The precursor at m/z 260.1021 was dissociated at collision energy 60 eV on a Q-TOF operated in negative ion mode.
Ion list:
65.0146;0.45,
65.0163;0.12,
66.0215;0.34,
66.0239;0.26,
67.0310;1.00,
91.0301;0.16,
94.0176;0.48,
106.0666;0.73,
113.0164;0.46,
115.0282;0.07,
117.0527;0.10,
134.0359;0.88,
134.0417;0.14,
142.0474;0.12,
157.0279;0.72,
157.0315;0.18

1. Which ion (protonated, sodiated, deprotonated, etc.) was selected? [M-H]-
2. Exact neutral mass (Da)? 261.1089
3. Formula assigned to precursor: C11H13F3N3O-
4. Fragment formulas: 134.0359 C6H4N3O-, 117.0527 C6H7F2-, 106.0666 C7H8N-, 94.0176 C4H2N2O-, 66.0215 C3H2N2-, 65.0146 C3HN2-
5. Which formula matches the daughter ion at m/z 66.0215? C3H2N2-
6. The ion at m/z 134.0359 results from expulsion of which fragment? C5H9F3
7. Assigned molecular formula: C11H14F3N3O
8. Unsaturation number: 5
9. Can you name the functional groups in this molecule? amide, piperidine, imidazole, trifluoromethyl
10. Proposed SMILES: O=C(c1cnc[nH]1)N1CCCC(CC(F)(F)F)C1
